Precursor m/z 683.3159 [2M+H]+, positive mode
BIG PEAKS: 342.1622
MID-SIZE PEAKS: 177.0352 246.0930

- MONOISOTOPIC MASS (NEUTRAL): 341.1540
- What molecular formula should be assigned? C19H20FN3O2
- Functional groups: amide; benzene ring; pyrrolidine; furan; pyrazole; aryl fluoride
- What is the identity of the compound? 4-[1-(7-fluoro-4-methyl-1-benzofuran-2-carbonyl)pyrrolidin-2-yl]-3,5-dimethyl-1H-pyrazole
- Predicted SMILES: Cc1n[nH]c(C)c1C1CCCN1C(=O)c1cc2c(C)ccc(F)c2o1
- Which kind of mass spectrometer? Bruker timsTOF Pro 2
- CE: 40 eV
- Collision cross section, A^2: 253.3
